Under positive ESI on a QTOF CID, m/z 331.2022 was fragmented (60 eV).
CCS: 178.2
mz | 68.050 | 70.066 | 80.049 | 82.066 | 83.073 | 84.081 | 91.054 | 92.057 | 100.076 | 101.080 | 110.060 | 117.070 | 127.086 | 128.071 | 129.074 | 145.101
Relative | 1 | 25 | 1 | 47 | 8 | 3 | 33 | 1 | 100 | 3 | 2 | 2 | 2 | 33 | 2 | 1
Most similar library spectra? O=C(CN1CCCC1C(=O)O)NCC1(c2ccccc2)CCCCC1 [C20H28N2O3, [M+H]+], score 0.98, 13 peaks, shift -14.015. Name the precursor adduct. [M+H]+. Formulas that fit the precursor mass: C19H26N2O3 (+1.8 ppm), C18H31ClO3 (-3.8 ppm), C14H27ClN6O (+4.4 ppm), C17H23FN6 (-5.8 ppm); 26 CHNOPSFCl formulas within 10 ppm. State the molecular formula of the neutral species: C19H26N2O3. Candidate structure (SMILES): O=C(CN1CCCC1C(=O)O)NCC1(c2ccccc2)CCCC1.
